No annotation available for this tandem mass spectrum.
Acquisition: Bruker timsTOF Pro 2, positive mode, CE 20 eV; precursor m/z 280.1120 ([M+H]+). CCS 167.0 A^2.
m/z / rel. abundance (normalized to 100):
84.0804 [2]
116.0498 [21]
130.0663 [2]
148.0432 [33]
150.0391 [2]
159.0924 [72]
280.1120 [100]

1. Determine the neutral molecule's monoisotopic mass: 279.1041
2. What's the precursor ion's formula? C13H18N3O2S+
3. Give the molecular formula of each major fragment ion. 159.0924 C10H11N2+; 148.0432 C5H10NO2S+; 116.0498 C8H6N+
4. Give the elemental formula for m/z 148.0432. C5H10NO2S+
5. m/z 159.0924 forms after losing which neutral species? C3H7NO2S
6. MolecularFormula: C13H17N3O2S
7. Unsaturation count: 7
8. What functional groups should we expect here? secondary amine; nitrile; sulfonamide; benzene ring
9. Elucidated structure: c1(C#N)cccc(CNCCN2CCCS2(=O)=O)c1
10. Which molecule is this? 3-({[2-(1,1-dioxo-1lambda6,2-thiazolidin-2-yl)ethyl]amino}methyl)benzonitrile
